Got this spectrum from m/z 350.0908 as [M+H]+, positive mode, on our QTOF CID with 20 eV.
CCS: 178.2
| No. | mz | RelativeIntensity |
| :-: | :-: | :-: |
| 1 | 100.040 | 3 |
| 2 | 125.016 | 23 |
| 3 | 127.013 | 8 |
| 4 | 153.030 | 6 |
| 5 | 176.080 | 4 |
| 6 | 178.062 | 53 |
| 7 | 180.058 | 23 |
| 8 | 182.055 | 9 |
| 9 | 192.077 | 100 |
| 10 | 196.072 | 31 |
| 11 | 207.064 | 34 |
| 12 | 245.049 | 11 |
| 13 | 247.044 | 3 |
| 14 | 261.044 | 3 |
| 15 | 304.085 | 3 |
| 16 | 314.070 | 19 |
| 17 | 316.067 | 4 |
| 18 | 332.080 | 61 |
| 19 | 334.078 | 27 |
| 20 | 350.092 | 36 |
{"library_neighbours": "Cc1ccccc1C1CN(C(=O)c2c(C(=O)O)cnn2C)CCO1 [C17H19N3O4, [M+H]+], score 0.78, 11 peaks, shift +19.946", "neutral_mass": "349.0829", "candidate_formulas": "C10H19F3N3O3PS (-0.5 ppm), C16H16ClN3O4 (+1.7 ppm), C17H12ClN7 (-2.1 ppm), C13H13FN7O2P (-4.9 ppm), C11H14ClF2N7O2 (-8.7 ppm); 100 CHNOPSFCl formulas within 10 ppm", "formula": "C16H16ClN3O4", "smiles": "C1C(c2ccc(Cl)cc2)OCCN1C(=O)c1c(C(=O)O)cnn1C"}
